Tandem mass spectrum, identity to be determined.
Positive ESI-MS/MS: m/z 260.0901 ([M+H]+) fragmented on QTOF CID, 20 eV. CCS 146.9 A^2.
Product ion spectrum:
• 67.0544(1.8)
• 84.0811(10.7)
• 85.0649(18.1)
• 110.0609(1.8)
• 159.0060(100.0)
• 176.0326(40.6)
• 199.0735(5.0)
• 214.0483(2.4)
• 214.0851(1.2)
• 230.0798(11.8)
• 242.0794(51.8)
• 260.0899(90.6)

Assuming [M+H]+, what neutral mass results? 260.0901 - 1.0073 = 259.0828 Da.
Of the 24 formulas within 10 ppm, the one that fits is C12H12F3NO2 (+3.1 ppm, RDBE 6).
Fragment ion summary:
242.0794 C12H11F3NO+, loss of water (H2O)
230.0798 C11H11F3NO+, loss of formaldehyde (CH2O)
176.0326 C7H5F3NO+, loss of C5H8O
159.0060 C7H2F3O+, loss of C5H11NO
85.0649 C5H9O+, loss of C7H4F3NO
Candidate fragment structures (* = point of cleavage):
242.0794 *CCC(NC(=O)c1c(F)ccc(F)c1F)C(*)C
230.0798 *CC(NC(=O)c1c(F)ccc(F)c1F)C(*)C
176.0326 *NC(=O)c1c(F)ccc(F)c1F
159.0060 *C(=O)c1c(F)ccc(F)c1F
Final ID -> CC1OCCC1NC(=O)c1c(F)ccc(F)c1F | C12H12F3NO2
The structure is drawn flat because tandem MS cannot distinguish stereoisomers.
